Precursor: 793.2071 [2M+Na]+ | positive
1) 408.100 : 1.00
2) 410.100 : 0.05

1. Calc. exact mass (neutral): 385.1096
2. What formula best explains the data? C19H19N3O4S
3. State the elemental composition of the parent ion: C38H38N6NaO8S2+
4. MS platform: Bruker timsTOF Pro 2
5. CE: 40 eV
6. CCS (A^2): 262.6
